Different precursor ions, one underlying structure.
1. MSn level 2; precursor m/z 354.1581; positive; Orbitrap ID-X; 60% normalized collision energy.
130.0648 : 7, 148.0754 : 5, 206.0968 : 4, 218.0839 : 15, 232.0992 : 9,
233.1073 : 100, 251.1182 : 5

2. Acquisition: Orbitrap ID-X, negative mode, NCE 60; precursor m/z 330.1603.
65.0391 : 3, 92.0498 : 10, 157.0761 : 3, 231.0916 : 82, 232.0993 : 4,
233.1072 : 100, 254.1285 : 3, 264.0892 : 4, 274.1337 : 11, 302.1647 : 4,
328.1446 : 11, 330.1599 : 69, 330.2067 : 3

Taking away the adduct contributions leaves 331.1689 from 354.1581 as [M+Na]+; 331.1676 from 330.1603 as [M-H]-.
Q: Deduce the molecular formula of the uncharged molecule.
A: C21H21N3O
Q: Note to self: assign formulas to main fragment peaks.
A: from the [M-H]- precursor, 274.1337 C18H16N3-; 233.1072 C16H13N2-; 232.0993 C16H12N2-; 231.0916 C16H11N2-; 92.0498 C6H6N-
Q: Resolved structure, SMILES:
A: Cc1ccc2nc(C(=O)N3CCCC3)cc(Nc3ccccc3)c2c1
